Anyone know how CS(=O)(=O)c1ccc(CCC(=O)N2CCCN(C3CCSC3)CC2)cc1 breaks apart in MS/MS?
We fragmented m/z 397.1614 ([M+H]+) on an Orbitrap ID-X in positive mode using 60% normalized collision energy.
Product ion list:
44.9792	13	CHS+
58.0648	5	C3H8N+
85.0102	6	C4H5S+
87.0259	100	C4H7S+
101.1069	9	C5H13N2+
121.0393	4
183.0472	3	C9H11O2S+
268.1003	4	C13H18NO3S+
